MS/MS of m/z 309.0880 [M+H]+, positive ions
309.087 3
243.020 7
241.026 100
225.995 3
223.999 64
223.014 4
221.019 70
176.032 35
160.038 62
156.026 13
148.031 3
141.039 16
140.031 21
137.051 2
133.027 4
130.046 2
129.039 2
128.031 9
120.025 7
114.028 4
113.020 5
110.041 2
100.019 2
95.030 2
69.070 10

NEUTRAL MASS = 308.0806
CANDIDATE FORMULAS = C12H15F3N2O2S (+0.3 ppm), C9H17ClN6O2S (-4.9 ppm), C22H12O2 (-9.8 ppm); 64 CHNOPSFCl formulas within 10 ppm
FORMULA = C12H15F3N2O2S
SMILES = NS(=O)(=O)c1ccc(NC2CCCC2)c(C(F)(F)F)c1
INSTRUMENT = Bruker timsTOF Pro 2
COLLISION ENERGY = 20/40/60 eV combined
CCS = 166.7
